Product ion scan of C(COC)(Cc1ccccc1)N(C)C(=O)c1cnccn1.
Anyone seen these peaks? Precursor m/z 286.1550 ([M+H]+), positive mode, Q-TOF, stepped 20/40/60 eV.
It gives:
ABUNDANT [over 30%]:
254.129	117.071	91.055
LESS ABUNDANT [5 to 30%]:
138.067	120.056	115.055	79.029
LOW ABUNDANCE [up to 5%]:
107.025	65.039
CCS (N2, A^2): 162.3
